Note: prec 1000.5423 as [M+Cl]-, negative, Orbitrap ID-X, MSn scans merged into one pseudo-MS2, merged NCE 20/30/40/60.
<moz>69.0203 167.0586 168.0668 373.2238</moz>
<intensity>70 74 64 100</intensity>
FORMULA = C52H79N5O12
SMILES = COC1CC2CCC(C)C(O)(O2)C(=O)C(=O)N2CCCCC2C(=O)OC(C(C)CC2CCC(n3ncnn3)C(OC)C2)CC(=O)C(C)C=C(C)C(O)C(OC)C(=O)C(C)CC(C)C=CC=CC=C1C
NAME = 42-(2-Tetrazolyl)rapamycin
